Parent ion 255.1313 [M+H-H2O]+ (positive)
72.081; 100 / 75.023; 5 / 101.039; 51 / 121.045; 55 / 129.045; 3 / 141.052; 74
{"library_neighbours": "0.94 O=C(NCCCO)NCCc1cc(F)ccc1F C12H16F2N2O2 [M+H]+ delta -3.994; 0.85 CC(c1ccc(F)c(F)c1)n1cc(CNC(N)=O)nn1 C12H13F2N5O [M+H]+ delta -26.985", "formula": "C13H18F2N2O2", "fragments": "141.052 C8H7F2+; 101.039 C8H5+; 72.081 C4H10N+", "smiles": "CC(C)(O)CNC(=O)NCCc1cc(F)ccc1F", "name": "1-[2-(2,5-difluorophenyl)ethyl]-3-(2-hydroxy-2-methylpropyl)urea", "instrument": "Bruker timsTOF Pro 2", "collision_energy": "40 eV", "ccs": "153.1"}
